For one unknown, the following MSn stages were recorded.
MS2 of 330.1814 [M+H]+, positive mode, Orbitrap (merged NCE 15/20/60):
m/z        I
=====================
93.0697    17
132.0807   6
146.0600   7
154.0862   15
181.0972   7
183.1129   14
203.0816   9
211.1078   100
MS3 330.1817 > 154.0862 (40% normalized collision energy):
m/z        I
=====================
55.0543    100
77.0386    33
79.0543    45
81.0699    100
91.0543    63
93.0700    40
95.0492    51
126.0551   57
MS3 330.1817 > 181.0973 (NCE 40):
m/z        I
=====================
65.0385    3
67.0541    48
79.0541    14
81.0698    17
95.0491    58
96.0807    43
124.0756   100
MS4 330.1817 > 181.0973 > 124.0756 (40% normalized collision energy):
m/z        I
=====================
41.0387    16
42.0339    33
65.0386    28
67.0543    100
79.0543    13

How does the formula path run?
C18H24N3O3+ -(C10H12N2O)-> C8H12NO2+
C18H24N3O3+ -(C9H11NO)-> C9H13N2O2+ -(C2H3NO)-> C7H10NO+
{"formula": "C18H23N3O3", "smiles": "c1cccc2c1CCN2C(=O)CNC(=O)N1CCC2(CCO2)CC1"}
